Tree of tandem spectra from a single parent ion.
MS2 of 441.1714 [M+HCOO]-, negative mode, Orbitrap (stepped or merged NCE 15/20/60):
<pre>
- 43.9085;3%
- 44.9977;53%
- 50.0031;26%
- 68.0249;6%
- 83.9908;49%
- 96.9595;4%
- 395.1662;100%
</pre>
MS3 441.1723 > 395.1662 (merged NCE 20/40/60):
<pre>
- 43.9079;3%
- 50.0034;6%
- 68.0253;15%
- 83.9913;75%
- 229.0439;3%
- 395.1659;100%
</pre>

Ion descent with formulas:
C21H25N6O3S- -(CH2O2)-> C20H23N6OS-
Formula: C20H24N6OS
Smiles: c1cnnn1CC1CCN(CC(=O)NC(c2ccccc2)c2nccs2)CC1
